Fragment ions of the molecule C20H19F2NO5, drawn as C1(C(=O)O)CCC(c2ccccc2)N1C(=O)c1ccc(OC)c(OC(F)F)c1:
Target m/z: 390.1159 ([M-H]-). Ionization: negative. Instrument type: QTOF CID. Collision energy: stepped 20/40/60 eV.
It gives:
110.017 22
125.040 51 C7H6FO-
136.018 39
144.082 21 C10H10N-
172.034 60 C8H6F2O2-
172.077 36 C11H10NO-
173.042 88 C8H7F2O2-
177.043 45 C9H7NO3-
192.066 30 C10H10NO3-
242.064 194 C11H10F2NO3-
248.108 39 C17H14NO-
264.102 35 C17H14NO2-
268.115 164 C17H15FNO-
281.107 323
284.109 102 C17H15FNO2-
296.131 510 C18H18NO3-
298.125 59 C18H17FNO2-
318.096 72 C17H14F2NO3-
346.126 30 C19H18F2NO3-
390.116 999 C20H18F2NO5-
